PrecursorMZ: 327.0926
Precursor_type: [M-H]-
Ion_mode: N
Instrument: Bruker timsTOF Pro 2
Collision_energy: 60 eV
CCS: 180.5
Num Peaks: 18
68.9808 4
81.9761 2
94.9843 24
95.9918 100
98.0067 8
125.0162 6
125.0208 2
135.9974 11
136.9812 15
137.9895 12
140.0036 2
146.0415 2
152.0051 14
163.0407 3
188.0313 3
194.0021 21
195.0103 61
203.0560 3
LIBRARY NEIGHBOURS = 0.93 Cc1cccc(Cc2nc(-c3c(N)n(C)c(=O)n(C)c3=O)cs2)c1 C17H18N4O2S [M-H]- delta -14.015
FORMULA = C16H16N4O2S
PRECURSOR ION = C16H15N4O2S-
FRAGMENTS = 98.0067 C4H4NS-; 95.9918 C4H2NS-; 94.9843 C4HNS-
SMILES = Cn1c(N)c(-c2csc(Cc3ccccc3)n2)c(=O)n(C)c1=O
